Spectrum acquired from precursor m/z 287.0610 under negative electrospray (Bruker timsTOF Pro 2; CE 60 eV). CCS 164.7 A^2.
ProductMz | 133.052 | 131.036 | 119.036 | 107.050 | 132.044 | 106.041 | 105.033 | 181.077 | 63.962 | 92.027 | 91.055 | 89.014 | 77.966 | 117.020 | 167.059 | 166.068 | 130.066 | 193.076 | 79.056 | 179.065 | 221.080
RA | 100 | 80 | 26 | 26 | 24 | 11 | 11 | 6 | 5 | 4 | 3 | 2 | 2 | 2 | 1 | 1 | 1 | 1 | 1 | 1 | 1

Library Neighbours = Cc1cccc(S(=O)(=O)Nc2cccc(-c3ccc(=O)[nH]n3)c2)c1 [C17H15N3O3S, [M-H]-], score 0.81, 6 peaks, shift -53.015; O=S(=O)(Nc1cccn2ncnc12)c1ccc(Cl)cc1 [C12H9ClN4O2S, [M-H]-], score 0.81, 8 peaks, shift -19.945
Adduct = [M-H]-
Formula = C13H12N4O2S
Fragments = 133.052 C6H5N4-, 131.036 C6H3N4-, 63.962 O2S-
Smiles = Cc1cccc(S(=O)(=O)Nc2ccc3nncn3c2)c1
Name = 3-methyl-N-{[1,2,4]triazolo[4,3-a]pyridin-6-yl}benzene-1-sulfonamide
